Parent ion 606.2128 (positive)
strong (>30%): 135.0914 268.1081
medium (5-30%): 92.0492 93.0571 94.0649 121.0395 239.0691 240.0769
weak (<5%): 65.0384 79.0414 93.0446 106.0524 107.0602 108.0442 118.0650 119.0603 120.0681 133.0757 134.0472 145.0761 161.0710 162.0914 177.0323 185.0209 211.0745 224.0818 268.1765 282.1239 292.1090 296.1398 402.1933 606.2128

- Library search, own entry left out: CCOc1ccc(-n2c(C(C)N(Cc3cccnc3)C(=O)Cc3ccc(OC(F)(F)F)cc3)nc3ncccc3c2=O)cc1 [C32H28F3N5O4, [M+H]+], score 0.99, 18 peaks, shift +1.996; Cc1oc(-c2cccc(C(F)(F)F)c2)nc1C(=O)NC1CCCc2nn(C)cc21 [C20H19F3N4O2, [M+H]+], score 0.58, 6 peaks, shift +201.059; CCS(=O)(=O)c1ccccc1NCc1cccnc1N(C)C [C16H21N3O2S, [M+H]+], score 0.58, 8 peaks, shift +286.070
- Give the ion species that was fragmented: [M+H]+
- exact_mass_neutral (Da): 605.2050
- Best-fit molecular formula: C32H27F4N5O3
- Degrees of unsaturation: 20
- What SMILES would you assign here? CCOc1ccc(-n2c(C(C)N(Cc3cccnc3)C(=O)Cc3ccc(F)c(C(F)(F)F)c3)nc3ncccc3c2=O)cc1
- Which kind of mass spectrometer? Orbitrap ID-X
- Energy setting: NCE 20/30/60 merged
